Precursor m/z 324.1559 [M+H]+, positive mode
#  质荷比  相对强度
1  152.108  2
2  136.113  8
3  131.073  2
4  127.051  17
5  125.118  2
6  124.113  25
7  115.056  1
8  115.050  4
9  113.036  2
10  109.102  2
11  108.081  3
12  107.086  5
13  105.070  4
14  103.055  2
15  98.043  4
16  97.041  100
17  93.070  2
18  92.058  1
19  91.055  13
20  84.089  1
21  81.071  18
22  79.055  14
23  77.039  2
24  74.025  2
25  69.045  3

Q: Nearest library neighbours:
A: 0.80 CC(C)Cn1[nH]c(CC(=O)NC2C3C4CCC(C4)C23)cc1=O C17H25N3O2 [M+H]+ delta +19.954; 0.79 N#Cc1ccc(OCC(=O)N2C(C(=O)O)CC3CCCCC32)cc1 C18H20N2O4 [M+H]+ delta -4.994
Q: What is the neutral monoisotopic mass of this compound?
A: 323.1481
Q: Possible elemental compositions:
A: C15H21N3O5 (+1.6 ppm), C10H22ClN7O3 (+4.2 ppm), C13H18FN7O2 (-6.1 ppm); 34 CHNOPSFCl formulas within 10 ppm
Q: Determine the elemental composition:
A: C15H21N3O5
Q: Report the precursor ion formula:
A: C15H22N3O5+
Q: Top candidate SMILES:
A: Cc1noc(COCC(=O)N2C(C(=O)O)CC3CCCCC32)n1
Q: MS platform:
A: Bruker timsTOF Pro 2
Q: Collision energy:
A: 60 eV
Q: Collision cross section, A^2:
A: 172.9
